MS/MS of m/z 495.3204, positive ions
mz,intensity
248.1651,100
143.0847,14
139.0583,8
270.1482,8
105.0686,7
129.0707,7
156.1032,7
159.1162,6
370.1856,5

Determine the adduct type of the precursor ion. [2M+H]+. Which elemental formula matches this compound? C15H21NO2. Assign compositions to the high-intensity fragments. 248.1651 C15H22NO2+, 159.1162 C12H15+, 156.1032 C8H14NO2+, 143.0847 C11H11+, 129.0707 C10H9+, 105.0686 C8H9+. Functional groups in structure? amide; benzene ring. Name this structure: N-{[4-(2-methylphenyl)oxan-4-yl]methyl}acetamide. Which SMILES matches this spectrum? c1(C2(CNC(C)=O)CCOCC2)ccccc1C. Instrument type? Bruker timsTOF Pro 2. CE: stepped 20/40/60 eV. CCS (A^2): 224.4.
